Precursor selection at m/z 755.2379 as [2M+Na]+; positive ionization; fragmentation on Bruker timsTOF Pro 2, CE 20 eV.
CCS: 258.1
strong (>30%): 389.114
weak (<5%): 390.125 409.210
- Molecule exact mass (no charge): 366.1249
- Identify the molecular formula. C17H22N2O5S
